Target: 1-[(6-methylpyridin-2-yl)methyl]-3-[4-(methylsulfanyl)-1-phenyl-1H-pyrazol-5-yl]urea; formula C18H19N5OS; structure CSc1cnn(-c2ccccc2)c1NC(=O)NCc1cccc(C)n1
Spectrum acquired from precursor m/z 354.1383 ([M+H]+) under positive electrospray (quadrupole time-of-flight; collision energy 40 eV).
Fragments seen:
232.054	20	C11H10N3OS+
217.031	11	C10H7N3OS+
185.059	30	C10H7N3O+
159.080	12
157.040	12
149.071	28	C8H9N2O+
123.092	31	C7H11N2+
106.066	100	C7H8N+
